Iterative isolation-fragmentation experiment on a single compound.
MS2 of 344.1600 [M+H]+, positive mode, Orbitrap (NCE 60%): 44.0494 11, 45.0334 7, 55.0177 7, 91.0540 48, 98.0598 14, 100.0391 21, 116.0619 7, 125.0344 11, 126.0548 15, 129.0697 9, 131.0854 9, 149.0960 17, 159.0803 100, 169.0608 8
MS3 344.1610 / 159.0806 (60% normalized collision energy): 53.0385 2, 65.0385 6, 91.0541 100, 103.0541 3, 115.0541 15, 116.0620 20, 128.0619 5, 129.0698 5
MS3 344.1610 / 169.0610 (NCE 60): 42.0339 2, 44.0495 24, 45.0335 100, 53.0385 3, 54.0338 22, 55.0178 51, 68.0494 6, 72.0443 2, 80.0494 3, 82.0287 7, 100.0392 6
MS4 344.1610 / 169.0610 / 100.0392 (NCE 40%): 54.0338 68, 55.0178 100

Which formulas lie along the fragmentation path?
C18H22N3O4+, minus C7H11N3O3 gives C11H11O+
C18H22N3O4+, minus C11H13NO gives C7H9N2O3+
1. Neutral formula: C18H21N3O4
2. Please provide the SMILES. O=C(NCc1cn(CCO)c(=O)[nH]c1=O)c1ccc2c(c1)CCCC2
